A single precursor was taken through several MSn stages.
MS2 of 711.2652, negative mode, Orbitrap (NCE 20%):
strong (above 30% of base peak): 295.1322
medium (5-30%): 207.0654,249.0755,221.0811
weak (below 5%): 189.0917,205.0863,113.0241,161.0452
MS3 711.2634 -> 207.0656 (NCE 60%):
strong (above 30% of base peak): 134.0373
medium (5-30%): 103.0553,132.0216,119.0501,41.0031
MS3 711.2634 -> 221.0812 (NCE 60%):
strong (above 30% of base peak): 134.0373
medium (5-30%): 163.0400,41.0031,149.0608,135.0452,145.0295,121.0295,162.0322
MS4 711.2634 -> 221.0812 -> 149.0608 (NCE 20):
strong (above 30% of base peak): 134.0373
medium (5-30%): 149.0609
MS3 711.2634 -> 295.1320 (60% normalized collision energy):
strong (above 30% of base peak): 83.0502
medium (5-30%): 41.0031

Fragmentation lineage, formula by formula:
C37H43O14- -(C26H32O10)-> C11H11O4-
C37H43O14- -(C25H30O10)-> C12H13O4- -(C3H4O2)-> C9H9O2-
C37H43O14- -(C18H24O11)-> C19H19O3-
{"adduct": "[M+HCOO]-", "formula": "C36H42O12", "class": "Linear diarylheptanoids", "smiles": "COc1ccc(C=CC(=O)OCC2OC(OC(CCc3ccc(O)cc3)CC(=O)CCc3ccc(O)cc3)C(O)C(O)C2O)cc1OC"}
